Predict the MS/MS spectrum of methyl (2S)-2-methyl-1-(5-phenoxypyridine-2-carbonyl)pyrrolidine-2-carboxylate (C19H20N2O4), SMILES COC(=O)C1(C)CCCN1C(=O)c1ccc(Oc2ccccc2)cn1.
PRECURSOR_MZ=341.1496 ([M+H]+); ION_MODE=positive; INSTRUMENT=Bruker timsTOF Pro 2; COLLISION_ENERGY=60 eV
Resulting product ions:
170.0607|39.8 "C11H8NO+",152.0500|6.1 "C11H6N+",142.0658|8.9 "C10H8N+",140.0500|10.0 "C10H6N+",115.0548|100.0,77.0395|4.7 "C6H5+".
